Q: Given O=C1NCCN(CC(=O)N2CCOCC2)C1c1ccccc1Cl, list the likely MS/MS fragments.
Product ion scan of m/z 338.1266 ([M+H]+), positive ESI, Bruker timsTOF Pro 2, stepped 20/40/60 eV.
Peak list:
100.0761 (I=56) (C5H10NO+), 103.0543 (I=11), 125.0154 (I=15) (C7H6Cl+), 130.0650 (I=8) (C9H8N+), 139.0316 (I=15), 166.0422 (I=24) (C9H9ClN+), 171.1133 (I=32) (C8H15N2O2+), 195.0692 (I=85) (C10H12ClN2+), 223.0638 (I=42) (C11H12ClN2O+), 310.1321 (I=100) (C15H21ClN3O2+),
338.1271 (I=44) (C16H21ClN3O3+)
Collision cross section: 175.1
